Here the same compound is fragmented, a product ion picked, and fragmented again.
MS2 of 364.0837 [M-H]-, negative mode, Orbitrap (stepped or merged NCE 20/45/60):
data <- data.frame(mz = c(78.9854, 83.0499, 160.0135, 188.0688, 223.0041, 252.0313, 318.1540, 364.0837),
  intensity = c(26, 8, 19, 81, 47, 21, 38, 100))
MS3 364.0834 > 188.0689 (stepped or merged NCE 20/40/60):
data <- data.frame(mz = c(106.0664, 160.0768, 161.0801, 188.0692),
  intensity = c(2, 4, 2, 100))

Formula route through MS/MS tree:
C15H17F3NO4S- -(C6H8O4S)-> C9H9F3N-
{"formula": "C15H18F3NO4S", "smiles": "CS(=O)(=O)c1cc(CNC(=O)C2(O)CCCC2)cc(C(F)(F)F)c1"}
